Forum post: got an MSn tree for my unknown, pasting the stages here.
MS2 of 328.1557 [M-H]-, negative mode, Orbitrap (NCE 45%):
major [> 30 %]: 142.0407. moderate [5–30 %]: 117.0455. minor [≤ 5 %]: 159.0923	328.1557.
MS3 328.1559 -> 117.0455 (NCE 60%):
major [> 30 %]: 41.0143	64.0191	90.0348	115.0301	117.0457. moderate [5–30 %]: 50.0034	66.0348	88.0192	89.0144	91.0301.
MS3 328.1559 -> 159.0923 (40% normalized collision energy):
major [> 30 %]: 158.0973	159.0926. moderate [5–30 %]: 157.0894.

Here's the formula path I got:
C20H18N5- -(C13H13N3)-> C7H5N2-
Question: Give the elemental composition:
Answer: C20H19N5
Question: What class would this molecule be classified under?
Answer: Benzenoids > Benzene and substituted derivatives > Benzonitriles
Question: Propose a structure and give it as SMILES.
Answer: Cc1cc(C)c(Nc2ccnc(Nc3ccc(C#N)cc3)n2)c(C)c1
Question: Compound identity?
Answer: Dapivirine
